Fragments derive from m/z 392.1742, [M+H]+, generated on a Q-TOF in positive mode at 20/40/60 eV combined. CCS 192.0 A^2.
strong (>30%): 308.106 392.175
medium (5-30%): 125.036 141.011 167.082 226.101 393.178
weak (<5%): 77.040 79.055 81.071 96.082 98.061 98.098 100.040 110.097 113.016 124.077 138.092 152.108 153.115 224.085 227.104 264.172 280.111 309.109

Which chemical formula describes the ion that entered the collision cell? C20H27ClN3O3+
Give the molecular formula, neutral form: C20H26ClN3O3
Resolved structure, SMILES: CC(C)c1noc(CCC(=O)N2CCCC(COc3ccccc3Cl)C2)n1
